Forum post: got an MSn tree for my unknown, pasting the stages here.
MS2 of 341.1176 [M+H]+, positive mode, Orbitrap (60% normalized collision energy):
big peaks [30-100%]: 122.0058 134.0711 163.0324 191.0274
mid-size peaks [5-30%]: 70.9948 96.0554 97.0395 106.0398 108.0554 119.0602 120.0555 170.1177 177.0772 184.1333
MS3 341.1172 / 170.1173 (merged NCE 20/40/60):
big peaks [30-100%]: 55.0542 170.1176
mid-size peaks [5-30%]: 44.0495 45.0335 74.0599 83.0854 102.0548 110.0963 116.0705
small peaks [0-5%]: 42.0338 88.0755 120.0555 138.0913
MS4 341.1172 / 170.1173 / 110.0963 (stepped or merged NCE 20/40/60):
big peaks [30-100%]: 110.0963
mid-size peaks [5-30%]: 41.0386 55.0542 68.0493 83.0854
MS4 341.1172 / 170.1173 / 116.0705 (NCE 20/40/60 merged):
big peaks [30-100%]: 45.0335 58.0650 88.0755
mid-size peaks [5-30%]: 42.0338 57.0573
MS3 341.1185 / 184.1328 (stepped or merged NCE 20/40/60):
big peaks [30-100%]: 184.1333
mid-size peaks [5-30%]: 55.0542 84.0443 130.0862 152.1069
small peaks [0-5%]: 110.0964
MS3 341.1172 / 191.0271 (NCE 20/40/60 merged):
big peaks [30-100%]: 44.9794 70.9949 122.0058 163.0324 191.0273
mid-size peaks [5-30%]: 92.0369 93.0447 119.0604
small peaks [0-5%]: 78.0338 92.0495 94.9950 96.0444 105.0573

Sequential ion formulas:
C16H17N6OS+, minus C7H10N4 gives C9H7N2OS+
Neutral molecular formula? C16H16N6OS. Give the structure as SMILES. c1ccn(-c2nc(C)c(C(=O)N3CC(Nc4ncccn4)C3)s2)c1.
